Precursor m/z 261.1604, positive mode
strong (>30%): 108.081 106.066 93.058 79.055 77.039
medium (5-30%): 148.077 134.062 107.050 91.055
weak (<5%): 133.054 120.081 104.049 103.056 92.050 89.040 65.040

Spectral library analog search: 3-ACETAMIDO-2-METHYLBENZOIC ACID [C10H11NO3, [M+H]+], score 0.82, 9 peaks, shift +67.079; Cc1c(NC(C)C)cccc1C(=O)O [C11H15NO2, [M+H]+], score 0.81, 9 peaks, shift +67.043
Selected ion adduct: [M+H]+
Which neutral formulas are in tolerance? C8H20N8S (-0.2 ppm), C12H21FN2O3 (-1.9 ppm), C15H20N2O2 (+2.5 ppm), C10H20F4N2O (+7.5 ppm), C8H17FN8O (+8.4 ppm); 8 CHNOPSFCl formulas within 10 ppm
Suggest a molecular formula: C15H20N2O2
Diagnostic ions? 77.039 = phenyl
Detected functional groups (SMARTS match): amide, benzene ring
Name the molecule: 3-acetamido-2-methyl-N-(1-methylcyclobutyl)benzamide
Which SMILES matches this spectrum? CC(=O)Nc1cccc(C(=O)NC2(C)CCC2)c1C
Instrument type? Bruker timsTOF Pro 2
Which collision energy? 60 eV
Collision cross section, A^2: 165.0
